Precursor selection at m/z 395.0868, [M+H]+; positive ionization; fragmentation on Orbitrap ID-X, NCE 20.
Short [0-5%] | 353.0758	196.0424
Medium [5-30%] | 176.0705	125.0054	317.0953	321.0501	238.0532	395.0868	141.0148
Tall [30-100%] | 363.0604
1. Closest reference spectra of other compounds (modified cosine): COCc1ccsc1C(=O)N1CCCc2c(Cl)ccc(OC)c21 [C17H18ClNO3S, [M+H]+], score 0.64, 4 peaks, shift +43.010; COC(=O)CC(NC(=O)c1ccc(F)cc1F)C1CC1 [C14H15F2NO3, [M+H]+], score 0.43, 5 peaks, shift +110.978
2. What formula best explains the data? C18H16F2N2O4S
3. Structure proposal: c1(C(=O)OC)c(NC(=O)c2c(F)cccc2F)sc2c1CCN(C(C)=O)C2
